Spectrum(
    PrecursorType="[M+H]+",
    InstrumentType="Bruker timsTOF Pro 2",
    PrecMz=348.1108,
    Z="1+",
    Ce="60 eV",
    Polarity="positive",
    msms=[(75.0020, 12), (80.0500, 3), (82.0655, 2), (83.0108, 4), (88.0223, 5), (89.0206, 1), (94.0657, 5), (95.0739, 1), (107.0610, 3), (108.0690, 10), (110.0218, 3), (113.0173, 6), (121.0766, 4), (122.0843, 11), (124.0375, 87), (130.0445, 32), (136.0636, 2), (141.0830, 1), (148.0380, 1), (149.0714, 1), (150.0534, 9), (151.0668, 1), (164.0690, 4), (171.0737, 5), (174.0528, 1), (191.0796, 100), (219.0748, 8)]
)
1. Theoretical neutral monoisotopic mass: 347.1028
2. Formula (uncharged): C13H16F3N5OS
3. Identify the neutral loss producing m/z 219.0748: C4H7N3S
4. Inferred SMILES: CCc1nnc(NC(=O)Cc2c(C)nn(CC(F)(F)F)c2C)s1
